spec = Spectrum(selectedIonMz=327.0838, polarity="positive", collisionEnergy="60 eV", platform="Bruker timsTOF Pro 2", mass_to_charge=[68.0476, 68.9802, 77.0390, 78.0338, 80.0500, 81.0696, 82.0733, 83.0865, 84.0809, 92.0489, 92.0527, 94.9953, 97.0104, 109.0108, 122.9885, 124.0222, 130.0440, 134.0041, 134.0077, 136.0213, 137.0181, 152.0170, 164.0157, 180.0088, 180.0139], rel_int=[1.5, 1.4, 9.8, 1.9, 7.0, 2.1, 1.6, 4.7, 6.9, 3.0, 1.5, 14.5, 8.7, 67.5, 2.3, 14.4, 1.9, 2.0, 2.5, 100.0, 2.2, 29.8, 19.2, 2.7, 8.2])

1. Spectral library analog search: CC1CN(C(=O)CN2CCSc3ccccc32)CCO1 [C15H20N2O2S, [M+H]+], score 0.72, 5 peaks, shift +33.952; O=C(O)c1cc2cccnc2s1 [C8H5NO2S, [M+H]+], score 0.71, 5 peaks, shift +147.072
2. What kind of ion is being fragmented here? [M+H]+
3. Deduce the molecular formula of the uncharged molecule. C14H18N2O3S2
4. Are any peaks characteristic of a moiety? 77.0390 = phenyl
5. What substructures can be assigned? sulfonamide, benzene ring, pyrrolidine, thiazole
6. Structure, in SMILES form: CC1(C)CCCN1S(=O)(=O)c1ccc2c(c1)sc(=O)n2C
